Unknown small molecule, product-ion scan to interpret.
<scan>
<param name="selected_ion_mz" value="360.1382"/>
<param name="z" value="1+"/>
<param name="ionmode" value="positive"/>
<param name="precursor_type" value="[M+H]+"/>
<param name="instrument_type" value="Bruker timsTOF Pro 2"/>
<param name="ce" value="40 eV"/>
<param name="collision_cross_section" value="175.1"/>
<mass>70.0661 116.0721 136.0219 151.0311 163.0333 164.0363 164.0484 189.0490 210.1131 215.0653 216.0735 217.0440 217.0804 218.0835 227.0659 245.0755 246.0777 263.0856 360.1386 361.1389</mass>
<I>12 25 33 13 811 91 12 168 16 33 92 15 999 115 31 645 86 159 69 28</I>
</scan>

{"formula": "C18H21N3O3S", "smiles": "O=C(O)C1CCCN1C(=O)C1CCN(c2nc3ccccc3s2)CC1", "name": "1-[1-(1,3-benzothiazol-2-yl)piperidine-4-carbonyl]pyrrolidine-2-carboxylic acid"}
